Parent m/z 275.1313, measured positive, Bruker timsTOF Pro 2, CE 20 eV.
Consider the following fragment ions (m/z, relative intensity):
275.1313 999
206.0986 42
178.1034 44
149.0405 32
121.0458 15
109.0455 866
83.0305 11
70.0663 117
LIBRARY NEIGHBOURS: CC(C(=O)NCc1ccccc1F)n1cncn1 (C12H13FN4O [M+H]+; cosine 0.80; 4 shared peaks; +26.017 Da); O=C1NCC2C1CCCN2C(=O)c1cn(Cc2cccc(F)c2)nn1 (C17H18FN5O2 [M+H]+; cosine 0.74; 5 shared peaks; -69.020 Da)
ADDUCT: [M+H]+
FORMULA: C14H15FN4O
GROUPS: amide; benzene ring; aryl fluoride
SMILES: c1(CN(C(=O)Cn2ccnn2)C2CC2)ccc(F)cc1
